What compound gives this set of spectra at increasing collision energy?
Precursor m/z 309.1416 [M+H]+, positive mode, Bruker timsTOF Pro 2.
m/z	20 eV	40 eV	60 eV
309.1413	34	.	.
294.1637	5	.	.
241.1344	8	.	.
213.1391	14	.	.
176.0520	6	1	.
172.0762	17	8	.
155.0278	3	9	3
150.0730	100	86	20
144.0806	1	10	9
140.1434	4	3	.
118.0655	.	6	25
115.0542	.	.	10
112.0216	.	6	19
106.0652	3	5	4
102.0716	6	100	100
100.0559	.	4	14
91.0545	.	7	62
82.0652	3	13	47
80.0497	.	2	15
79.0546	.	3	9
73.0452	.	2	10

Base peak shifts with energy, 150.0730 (C6H10F2NO+) first, then 102.0716 (C5H9FN+) at the top of the ramp.
1. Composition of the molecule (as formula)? C16H18F2N2O2
2. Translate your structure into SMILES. Cc1ccc(-c2cc(CN3CCC(OC(F)F)C3)on2)cc1
